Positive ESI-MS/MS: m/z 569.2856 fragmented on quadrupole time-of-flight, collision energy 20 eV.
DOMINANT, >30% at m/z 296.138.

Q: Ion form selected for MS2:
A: [2M+Na]+
Q: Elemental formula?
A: C15H19N3O2
Q: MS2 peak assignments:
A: 296.138 C15H19N3NaO2+
